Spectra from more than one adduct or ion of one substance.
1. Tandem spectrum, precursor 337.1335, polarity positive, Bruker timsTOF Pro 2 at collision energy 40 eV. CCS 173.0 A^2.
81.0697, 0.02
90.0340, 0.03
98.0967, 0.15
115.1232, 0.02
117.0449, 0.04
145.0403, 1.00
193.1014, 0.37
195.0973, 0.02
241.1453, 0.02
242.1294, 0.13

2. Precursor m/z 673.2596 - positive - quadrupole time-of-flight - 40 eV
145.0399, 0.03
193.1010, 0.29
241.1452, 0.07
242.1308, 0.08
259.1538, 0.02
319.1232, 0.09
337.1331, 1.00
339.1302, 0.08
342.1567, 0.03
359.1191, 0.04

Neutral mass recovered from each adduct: 336.1262 from 337.1335 as [M+H]+; 336.1262 from 673.2596 as [2M+H]+.
Formula	C15H20N4O3S
Fragments	from the [2M+H]+ precursor, 337.1331 C15H21N4O3S+; 241.1452 C14H17N4+
Smiles	CS(=O)(=O)NCC1CCCCN1C(=O)c1n[nH]c2ccccc12
